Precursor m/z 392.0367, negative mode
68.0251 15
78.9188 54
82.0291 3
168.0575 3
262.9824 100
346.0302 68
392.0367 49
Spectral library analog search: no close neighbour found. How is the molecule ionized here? [M+HCOO]-. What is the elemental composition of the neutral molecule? C14H14BrN5O. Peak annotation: 346.0302 C14H13BrN5O-, 262.9824 C11H8BrN2O-, 78.9188 Br-. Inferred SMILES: N#Cc1ccc(N2CCC(O)(Cn3ccnn3)C2)c(Br)c1. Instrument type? Bruker timsTOF Pro 2. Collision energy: stepped 20/40/60 eV. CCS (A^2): 179.3.
